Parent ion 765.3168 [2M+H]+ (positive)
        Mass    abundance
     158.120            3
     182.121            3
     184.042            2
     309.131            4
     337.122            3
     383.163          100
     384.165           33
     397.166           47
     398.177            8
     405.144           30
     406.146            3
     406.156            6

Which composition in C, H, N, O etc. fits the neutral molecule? C18H26N2O5S
Elucidated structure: CCOC(=O)C1CCN(C(=O)CCNS(=O)(=O)c2ccc(C)cc2)CC1
Which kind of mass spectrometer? Bruker timsTOF Pro 2
CE: stepped 20/40/60 eV
CCS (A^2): 280.0
